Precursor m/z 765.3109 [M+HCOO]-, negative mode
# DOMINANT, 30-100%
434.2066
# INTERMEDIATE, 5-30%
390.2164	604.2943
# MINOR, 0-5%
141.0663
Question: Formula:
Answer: C37H48N6O5S2
Question: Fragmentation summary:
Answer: 141.0663 C6H9N2O2-
Question: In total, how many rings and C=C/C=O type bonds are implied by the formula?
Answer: 17
Question: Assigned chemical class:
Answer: Carboxylic acids and derivatives / Amino acids, peptides, and analogues
Question: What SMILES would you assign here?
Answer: CC(C)c1nc(CN(C)C(=O)NC(C(=O)NC(Cc2ccccc2)CC(O)C(Cc2ccccc2)NC(=O)OCc2cncs2)C(C)C)cs1
Question: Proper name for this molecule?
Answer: ritonavir
Question: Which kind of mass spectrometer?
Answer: Orbitrap ID-X
Question: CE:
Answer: NCE 20
